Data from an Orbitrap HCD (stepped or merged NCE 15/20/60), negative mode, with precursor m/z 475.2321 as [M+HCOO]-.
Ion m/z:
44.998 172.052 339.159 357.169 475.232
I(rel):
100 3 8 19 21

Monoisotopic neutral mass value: 430.2355. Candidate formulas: C23H33F3O4 (+1.9 ppm), C19H38ClF2N2O2P (+2.7 ppm), C19H27FN10O (-3.3 ppm), C25H34O6 (-3.8 ppm), C17H36ClFN4O5 (-4.5 ppm); 53 CHNOPSFCl formulas within 5 ppm. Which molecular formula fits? C25H34O6. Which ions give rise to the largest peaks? 357.169 C21H25O5-, 339.159 C21H23O4-, 44.998 CHO2-. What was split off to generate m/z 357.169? C5H10O3. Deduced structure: CCCC1OC2CC3C4CCC5=CC(=O)C=CC5(C)C4C(O)CC3(C)C2(C(=O)CO)O1. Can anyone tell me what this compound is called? budesonide.
